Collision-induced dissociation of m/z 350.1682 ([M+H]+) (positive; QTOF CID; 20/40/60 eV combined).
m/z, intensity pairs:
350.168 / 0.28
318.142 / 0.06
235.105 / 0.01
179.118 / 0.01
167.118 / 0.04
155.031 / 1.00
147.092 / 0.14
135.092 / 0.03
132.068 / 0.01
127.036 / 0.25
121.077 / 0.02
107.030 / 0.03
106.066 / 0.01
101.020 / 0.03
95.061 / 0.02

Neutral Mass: 349.1602
Precursor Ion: C18H22F2N3O2+
Fragments: 155.031 C8H5F2O+; 147.092 C9H11N2+; 127.036 C7H5F2+
Formula: C18H21F2N3O2
Rdbe: 9
Groups: amide, methoxy, benzene ring, pyrrolidine, pyrazole, aryl fluoride
Smiles: COCC1CN(C(=O)c2cc(C)c(F)cc2F)CC1c1cnn(C)c1
Name: 4-[(3R,4S)-1-(2,4-difluoro-5-methylbenzoyl)-4-(methoxymethyl)pyrrolidin-3-yl]-1-methyl-1H-pyrazole
